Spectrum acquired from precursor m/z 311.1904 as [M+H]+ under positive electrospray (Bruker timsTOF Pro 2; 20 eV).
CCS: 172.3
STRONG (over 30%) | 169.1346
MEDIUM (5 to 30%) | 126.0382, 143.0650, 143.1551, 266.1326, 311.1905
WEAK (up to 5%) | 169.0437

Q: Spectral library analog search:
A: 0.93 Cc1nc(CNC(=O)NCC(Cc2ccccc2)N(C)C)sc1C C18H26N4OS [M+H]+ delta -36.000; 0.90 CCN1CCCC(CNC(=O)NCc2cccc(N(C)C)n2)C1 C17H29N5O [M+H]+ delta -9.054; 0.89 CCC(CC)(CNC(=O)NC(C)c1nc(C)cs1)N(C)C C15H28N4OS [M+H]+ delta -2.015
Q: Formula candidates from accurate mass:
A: C15H32ClO2P (+0.9 ppm), C15H26N4OS (+1.3 ppm), C13H31N2O2PS (-4.1 ppm), C20H23FN2 (-4.5 ppm); 20 CHNOPSFCl formulas within 10 ppm
Q: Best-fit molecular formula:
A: C15H26N4OS
Q: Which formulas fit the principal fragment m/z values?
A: 266.1326 C13H20N3OS+; 169.1346 C9H17N2O+; 143.1551 C8H19N2+; 143.0650 C6H11N2S+; 126.0382 C6H8NS+
Q: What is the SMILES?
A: Cc1csc(C(C)NC(=O)NCC2(N(C)C)CCCC2)n1
